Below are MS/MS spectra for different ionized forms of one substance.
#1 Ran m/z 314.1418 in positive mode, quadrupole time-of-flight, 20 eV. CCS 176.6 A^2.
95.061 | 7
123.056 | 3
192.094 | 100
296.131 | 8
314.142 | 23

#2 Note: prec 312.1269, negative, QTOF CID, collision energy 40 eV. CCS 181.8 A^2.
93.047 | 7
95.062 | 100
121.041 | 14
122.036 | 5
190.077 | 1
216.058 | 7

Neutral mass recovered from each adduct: 313.1345 from 314.1418 as [M+H]+, 313.1342 from 312.1269 as [M-H]-.
FORMULA	C16H16FN5O
FRAGMENTS	from the [M-H]- precursor, 216.058 C11H7FN3O-, 122.036 C5H4N3O-, 121.041 C6H5N2O-, 95.062 C5H7N2-
SMILES	Cc1cc(CC(=O)Nc2cc(C)n(-c3cccc(F)c3)n2)n[nH]1
